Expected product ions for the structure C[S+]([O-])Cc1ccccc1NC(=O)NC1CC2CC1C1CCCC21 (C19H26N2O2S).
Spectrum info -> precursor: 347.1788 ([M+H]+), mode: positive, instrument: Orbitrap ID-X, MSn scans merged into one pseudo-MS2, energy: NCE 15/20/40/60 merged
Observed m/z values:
>30%: 106.0651 [C7H8N+] 170.0635 [C8H12NOS+]
5-30%: 51.0229 [C4H3+] 67.0543 [C5H7+] 77.0385 [C6H5+] 79.0542 [C6H7+] 95.0491 [C6H7O+] 132.0447 [C8H6NO+]
